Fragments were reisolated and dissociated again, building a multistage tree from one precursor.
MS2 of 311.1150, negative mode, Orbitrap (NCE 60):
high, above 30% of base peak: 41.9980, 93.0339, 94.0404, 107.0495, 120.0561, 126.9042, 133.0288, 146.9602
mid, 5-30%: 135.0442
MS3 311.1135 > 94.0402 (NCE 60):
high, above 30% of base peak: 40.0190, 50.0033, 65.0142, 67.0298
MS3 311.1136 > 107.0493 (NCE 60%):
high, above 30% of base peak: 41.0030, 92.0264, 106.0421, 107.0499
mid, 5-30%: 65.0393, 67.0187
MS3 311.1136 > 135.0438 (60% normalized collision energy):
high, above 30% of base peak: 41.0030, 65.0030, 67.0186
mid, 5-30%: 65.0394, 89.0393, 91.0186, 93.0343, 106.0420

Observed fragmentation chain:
C16H15N4O3- -(C12H11NO3)-> C4H4N3-
C16H15N4O3- -(C9H8N4O2)-> C7H7O-
{"adduct": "[M-H]-", "formula": "C16H16N4O3", "smiles": "O=C(Cc1ccc2c(c1)OCO2)N1CC(Nc2ccncn2)C1"}
